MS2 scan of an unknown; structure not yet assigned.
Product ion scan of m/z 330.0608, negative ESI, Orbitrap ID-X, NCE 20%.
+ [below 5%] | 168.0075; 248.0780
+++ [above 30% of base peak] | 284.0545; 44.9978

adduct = [M+HCOO]-
formula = C10H12ClN5O3
class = Purine nucleosides / Purine 2-deoxyribonucleosides
groups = alcohol, imidazole, pyrimidine, aryl chloride
name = Cladribine
smiles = Nc1nc(Cl)nc2c1ncn2C1CC(O)C(CO)O1
